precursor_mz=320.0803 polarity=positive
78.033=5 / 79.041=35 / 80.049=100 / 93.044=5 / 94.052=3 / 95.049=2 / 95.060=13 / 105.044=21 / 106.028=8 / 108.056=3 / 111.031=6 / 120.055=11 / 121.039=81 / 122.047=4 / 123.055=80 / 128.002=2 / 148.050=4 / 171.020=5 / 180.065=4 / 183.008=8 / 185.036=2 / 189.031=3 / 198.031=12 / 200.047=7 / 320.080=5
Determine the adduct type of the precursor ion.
[M+H]+
State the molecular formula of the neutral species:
C15H14ClN3O3
What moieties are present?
amide; methoxy; benzene ring; pyridine; aryl chloride
Predicted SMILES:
COc1cc(Cl)c(C=NNC(=O)c2ccncc2)cc1OC
Instrument:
Orbitrap ID-X
Which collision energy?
NCE 45
